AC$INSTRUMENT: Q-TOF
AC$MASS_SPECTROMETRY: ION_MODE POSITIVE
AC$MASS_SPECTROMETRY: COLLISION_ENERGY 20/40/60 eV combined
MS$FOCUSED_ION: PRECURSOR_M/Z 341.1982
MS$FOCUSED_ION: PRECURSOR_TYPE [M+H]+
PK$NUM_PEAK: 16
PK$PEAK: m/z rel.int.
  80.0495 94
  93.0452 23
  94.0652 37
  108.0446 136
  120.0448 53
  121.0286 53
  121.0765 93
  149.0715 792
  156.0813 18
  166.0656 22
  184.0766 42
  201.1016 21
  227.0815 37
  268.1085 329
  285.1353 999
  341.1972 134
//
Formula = C19H24N4O2
Smiles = CCc1nc(C)ncc1C(=O)Nc1ccc(C(=O)NC(C)(C)C)cc1
